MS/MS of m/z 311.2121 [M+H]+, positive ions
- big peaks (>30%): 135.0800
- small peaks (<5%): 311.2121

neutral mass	310.2045
formula	C20H26N2O
fragments	135.0800 C9H11O+
smiles	c1cccc(N2CCN(Cc3ccc(OC)c(C)c3)CC2)c1C
instrument	Orbitrap ID-X
collision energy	20% (normalized)
